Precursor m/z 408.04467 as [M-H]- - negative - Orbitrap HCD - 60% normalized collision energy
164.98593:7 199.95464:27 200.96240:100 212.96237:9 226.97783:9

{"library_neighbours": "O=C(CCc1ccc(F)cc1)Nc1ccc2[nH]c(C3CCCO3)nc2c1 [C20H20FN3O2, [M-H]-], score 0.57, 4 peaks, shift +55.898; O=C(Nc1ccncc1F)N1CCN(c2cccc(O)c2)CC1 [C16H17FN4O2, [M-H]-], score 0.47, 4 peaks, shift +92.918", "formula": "C19H18Cl3N3O", "fragments": "226.97783 C9H5Cl2N2O-, 212.96237 C8H3Cl2N2O-, 200.96240 C7H3Cl2N2O-, 164.98593 C7H2ClN2O-", "groups": "tertiary amine, benzene ring, piperidine, imidazole, aryl chloride", "smiles": "O=c1[nH]c2cc(Cl)c(Cl)cc2n1C1CCN(Cc2ccc(Cl)cc2)CC1"}
